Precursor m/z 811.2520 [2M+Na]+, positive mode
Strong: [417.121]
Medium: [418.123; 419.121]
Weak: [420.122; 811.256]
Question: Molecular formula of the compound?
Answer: C17H22N4O5S
Question: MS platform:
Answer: Bruker timsTOF Pro 2
Question: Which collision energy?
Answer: 20 eV
Question: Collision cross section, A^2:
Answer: 280.4
